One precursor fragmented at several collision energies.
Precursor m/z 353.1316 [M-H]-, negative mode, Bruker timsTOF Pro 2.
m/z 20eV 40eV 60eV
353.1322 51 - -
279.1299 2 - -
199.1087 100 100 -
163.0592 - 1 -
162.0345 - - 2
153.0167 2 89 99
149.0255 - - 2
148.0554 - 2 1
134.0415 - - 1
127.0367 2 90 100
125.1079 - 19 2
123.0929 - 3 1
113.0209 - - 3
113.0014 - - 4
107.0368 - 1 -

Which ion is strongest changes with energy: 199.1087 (C9H15N2O3-) at the low end, 127.0367 (C7H5F2-) at the high end.
formula	C17H20F2N2O4
smiles	OC(=O)C1(N2CCN(C(=O)Cc3cccc(F)c3F)CC2)CCOC1
